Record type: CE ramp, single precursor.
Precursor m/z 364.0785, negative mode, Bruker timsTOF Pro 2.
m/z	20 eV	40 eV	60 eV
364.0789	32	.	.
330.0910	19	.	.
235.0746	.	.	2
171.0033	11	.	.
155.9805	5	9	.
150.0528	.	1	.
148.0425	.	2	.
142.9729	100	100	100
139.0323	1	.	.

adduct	[M-H]-
fragments	171.0033 C8H8ClS-, 142.9729 C6H4ClS-
formula	C18H20ClNO3S
name	2-[(4-chlorophenyl)sulfanyl]-N-[(3,4-dimethoxyphenyl)methyl]propanamide
smiles	COc1ccc(CNC(=O)C(C)Sc2ccc(Cl)cc2)cc1OC
